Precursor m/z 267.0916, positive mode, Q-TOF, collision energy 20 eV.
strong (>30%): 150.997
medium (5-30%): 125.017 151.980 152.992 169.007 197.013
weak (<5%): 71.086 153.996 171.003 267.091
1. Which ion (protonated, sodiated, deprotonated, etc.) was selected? [M+H]+
2. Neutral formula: C11H14N4O2S
3. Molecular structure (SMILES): CC(C)(C)COC(=O)c1sccc1-n1cnnn1
